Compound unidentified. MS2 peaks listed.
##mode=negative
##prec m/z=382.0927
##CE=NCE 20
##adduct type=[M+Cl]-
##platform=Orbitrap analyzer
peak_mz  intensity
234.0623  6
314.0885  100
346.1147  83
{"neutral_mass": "347.1230", "precursor_ion": "C15H17ClN5O5-", "fragments": "346.1147 C15H16N5O5-; 314.0885 C14H12N5O4-; 234.0623 C9H8N5O3-", "neutral_losses": "ClH (hydrogen chloride) to 346.1147", "formula": "C15H17N5O5", "rdbe": "10", "groups": "ester, methoxy, furan, imidazole, pyrimidine", "smiles": "COC(=O)Cn1c(NCc2ccco2)nc2c1c(=O)n(C)c(=O)n2C"}
